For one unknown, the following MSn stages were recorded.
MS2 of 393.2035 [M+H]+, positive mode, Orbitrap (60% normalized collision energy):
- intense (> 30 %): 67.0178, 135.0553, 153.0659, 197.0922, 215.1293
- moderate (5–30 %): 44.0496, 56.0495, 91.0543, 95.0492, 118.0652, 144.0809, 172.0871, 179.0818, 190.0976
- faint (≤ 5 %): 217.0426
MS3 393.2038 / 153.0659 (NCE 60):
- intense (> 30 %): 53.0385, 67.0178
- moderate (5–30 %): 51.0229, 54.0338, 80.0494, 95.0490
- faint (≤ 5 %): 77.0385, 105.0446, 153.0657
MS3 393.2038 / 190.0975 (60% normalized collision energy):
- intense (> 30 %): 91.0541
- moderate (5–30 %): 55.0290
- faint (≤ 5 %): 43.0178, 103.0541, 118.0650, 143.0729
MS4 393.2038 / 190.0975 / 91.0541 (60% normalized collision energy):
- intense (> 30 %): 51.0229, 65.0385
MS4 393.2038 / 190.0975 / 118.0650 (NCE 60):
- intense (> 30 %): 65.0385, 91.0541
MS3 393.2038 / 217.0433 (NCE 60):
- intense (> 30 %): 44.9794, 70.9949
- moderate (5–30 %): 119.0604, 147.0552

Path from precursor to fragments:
C21H25N6O2+, minus C14H16N4 gives C7H9N2O2+
C21H25N6O2+, minus C11H13N3O gives C10H12N3O+, minus C3H5N3O gives C7H7+
C21H25N6O2+, minus C11H13N3O gives C10H12N3O+, minus C2H4N2O gives C8H8N+
1. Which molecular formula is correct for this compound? C21H24N6O2
2. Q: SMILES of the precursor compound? CC1Cc2c(C(=O)N3CCn4c(Cc5ccccc5)nnc4C3)n[nH]c2C(C)O1
